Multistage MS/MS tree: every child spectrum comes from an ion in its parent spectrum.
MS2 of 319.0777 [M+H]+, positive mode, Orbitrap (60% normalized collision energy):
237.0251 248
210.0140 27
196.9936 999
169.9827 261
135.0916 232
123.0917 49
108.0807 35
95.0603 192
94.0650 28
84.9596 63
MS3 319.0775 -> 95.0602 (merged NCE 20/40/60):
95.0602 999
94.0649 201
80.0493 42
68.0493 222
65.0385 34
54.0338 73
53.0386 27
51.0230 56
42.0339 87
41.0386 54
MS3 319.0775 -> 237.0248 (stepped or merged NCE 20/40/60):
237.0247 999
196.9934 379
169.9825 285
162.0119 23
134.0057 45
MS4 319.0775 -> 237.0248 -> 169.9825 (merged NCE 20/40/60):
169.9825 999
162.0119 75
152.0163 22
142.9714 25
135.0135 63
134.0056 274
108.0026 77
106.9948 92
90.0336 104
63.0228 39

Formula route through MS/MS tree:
C15H16ClN4S+ -(C10H9ClN2S)-> C5H7N2+
C15H16ClN4S+ -(C4H6N2)-> C11H10ClN2S+ -(C4H5N)-> C7H5ClNS+
Q: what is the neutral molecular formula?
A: C15H15ClN4S
Q: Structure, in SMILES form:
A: Cc1cnn(CC2CN(c3nc4c(Cl)cccc4s3)C2)c1
Q: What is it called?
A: 4-chloro-2-{3-[(4-methyl-1H-pyrazol-1-yl)methyl]azetidin-1-yl}-1,3-benzothiazole
